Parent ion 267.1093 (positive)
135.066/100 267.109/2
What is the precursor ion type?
[M+H]+
Molecular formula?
C11H14N4O4
Fragment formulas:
135.066 C6H7N4+
Which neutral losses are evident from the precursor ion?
C5H8O4 (an anhydropentose) to 135.066
Name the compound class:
Nucleosides, nucleotides, and analogues / Pyrrolopyrimidine nucleosides and nucleotides
Putative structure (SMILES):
Nc1ncnc2c1ccn2C1OC(CO)C(O)C1O
Annotated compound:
tubercidin
Taxonomic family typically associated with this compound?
Streptomycetaceae
Which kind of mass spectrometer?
Orbitrap ID-X
CE:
30% (normalized)
